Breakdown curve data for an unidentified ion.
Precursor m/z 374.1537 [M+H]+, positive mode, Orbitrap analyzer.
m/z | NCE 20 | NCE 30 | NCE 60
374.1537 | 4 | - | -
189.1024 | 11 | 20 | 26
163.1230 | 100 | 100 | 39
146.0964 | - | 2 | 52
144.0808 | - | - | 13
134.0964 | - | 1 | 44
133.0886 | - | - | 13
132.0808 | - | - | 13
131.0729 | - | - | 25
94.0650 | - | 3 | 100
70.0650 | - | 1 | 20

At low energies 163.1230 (C10H15N2+) dominates the spectrum; 94.0650 (C6H8N+) does so at high energies.
Question: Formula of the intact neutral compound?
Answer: C19H23N3O3S
Question: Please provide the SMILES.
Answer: Cc1cccc(C2CCCN2C(=O)NCc2ccc(S(C)(=O)=O)cc2)n1
